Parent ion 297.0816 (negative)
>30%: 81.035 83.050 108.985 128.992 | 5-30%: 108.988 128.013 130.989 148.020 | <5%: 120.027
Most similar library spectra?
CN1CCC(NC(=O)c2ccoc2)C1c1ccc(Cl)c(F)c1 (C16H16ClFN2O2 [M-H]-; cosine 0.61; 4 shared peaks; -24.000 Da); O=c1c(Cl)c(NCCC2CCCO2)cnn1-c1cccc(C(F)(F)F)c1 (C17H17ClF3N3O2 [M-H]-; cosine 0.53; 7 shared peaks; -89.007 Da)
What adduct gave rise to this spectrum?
[M-H]-
Identify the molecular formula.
C14H16ClFN2O2
Which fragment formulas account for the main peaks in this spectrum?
128.992 C6H3ClF-, 128.013 C8H2NO-, 120.027 C7H3FN-, 108.985 C6H2Cl-, 83.050 C5H7O-, 81.035 C5H5O-
What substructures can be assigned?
amide, lactam, benzene ring, aryl fluoride, aryl chloride
Structure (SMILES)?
CN1C(=O)CCCC1C(=O)NCc1ccc(Cl)c(F)c1
Which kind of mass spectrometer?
Bruker timsTOF Pro 2
Which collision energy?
60 eV
CCS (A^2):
169.4
